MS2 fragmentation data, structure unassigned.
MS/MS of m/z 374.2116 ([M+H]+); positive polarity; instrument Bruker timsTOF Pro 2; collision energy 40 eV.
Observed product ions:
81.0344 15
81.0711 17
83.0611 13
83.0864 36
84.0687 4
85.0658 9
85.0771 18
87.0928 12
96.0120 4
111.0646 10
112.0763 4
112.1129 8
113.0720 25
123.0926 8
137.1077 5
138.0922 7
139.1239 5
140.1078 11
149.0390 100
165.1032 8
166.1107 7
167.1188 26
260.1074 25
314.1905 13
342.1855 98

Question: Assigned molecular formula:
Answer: C17H31N3O4S
Question: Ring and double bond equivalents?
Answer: 4
Question: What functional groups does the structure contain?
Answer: amide; methoxy; sulfonamide; piperazine
Question: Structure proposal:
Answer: COC(C(=O)N1CCN(S(=O)(=O)N(C)C2CCCCC2)CC1)C1CC1
